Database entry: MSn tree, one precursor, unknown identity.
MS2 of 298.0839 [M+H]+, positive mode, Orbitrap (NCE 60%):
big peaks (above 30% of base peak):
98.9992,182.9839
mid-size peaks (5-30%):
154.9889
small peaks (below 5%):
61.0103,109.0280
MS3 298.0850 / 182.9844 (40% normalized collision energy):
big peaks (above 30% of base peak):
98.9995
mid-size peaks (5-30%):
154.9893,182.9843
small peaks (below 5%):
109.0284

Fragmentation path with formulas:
C14H17ClNO4+, minus C6H13NO gives C8H4ClO3+
Write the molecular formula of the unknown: C14H16ClNO4. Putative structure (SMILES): COC1CCN(C(=O)c2ccc(C(=O)O)cc2Cl)CC1.
